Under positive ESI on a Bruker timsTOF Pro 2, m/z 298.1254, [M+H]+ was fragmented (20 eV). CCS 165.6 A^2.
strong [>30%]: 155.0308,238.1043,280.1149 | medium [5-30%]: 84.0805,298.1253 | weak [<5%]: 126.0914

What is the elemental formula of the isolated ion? C15H18F2NO3+
Which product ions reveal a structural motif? 84.0805 = tetrahydropyridinium (piperidine type)
Formula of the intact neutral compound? C15H17F2NO3
Write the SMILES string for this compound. O=C(O)CC1CCCCN1C(=O)c1ccc(C(F)F)cc1
